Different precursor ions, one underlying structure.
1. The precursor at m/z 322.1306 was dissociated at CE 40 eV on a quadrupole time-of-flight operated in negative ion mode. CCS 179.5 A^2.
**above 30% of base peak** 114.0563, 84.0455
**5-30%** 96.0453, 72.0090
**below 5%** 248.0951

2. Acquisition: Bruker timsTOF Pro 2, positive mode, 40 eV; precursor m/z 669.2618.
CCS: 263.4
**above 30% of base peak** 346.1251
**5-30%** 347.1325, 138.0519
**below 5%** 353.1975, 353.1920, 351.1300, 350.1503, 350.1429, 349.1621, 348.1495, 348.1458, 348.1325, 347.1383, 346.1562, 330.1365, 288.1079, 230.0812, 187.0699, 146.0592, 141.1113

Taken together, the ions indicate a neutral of 323.1379 from 322.1306 as [M-H]-, 323.1363 from 669.2618 as [2M+Na]+.
formula	C16H21NO6
fragments	from the [M-H]- precursor, 114.0563 C5H8NO2-; 96.0453 C5H6NO-; 84.0455 C4H6NO-; 72.0090 C2H2NO2-
smiles	COc1ccc(C(CC(=O)O)NC(=O)C2CCCO2)cc1OC
name	3-(3,4-dimethoxyphenyl)-3-[(oxolan-2-yl)formamido]propanoic acid
